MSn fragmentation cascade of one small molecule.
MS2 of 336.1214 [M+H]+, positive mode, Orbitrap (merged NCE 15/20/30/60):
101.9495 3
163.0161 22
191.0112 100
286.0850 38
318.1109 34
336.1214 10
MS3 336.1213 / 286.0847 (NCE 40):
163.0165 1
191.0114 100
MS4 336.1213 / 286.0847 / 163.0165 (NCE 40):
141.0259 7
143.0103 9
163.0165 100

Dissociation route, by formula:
C15H18F4NO3+, minus CH6O2 gives C14H12F4NO+, minus C7H9NO gives C7H3F4+
Determine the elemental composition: C15H17F4NO3
Structure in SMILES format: COCC1(O)CCN(C(=O)c2cc(C(F)(F)F)ccc2F)CC1
